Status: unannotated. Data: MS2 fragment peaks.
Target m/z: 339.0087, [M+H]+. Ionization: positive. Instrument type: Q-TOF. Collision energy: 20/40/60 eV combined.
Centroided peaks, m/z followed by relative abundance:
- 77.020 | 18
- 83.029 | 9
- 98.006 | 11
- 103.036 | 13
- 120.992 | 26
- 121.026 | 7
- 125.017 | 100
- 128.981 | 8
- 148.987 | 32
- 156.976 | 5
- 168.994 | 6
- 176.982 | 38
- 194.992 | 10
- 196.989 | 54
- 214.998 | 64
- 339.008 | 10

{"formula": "C11H9F3N2O3S2", "smiles": "O=S1(=O)CC(c2nc(-c3ccsc3)no2)C(C(F)(F)F)C1"}
